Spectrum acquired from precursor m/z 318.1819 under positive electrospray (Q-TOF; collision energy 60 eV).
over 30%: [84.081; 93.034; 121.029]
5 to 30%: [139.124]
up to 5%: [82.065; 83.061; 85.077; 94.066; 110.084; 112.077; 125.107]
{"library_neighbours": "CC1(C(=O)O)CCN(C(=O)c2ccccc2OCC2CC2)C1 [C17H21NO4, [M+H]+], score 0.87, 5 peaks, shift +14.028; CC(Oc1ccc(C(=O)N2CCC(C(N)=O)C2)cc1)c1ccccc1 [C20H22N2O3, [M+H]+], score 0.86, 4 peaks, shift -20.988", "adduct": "[M+H]+", "formula": "C17H23N3O3", "diagnostic_ions": "84.081 = tetrahydropyridinium (piperidine type)", "smiles": "CN1CCCC(N2CCN(C(=O)c3ccc(O)cc3)CC2)C1=O"}
